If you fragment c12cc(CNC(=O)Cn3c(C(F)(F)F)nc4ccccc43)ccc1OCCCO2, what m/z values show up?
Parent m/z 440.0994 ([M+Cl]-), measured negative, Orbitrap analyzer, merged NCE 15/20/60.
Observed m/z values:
* 440.0983: 100%
* 404.1207: 21% [C20H17F3N3O3-]
* 185.0319: 28%
* 68.9950: 41%
